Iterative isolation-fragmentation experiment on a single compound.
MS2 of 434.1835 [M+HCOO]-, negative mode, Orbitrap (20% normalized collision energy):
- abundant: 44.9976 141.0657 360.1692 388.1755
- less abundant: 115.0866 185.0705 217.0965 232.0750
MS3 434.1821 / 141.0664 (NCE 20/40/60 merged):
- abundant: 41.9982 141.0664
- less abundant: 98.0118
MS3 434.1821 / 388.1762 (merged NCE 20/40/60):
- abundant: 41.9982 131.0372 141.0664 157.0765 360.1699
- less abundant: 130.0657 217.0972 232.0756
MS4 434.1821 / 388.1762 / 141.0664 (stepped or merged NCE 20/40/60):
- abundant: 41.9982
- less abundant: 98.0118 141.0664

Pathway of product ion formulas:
C23H24N5O4-, minus CH2O2 gives C22H22N5O2-
Which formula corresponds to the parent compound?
C22H23N5O2
Can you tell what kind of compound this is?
Benzo-1,2,3-triazines
2D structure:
CC(C)C(C(=O)NCCc1c[nH]c2ccccc12)n1nnc2ccccc2c1=O
Assigned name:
EiM07-17983
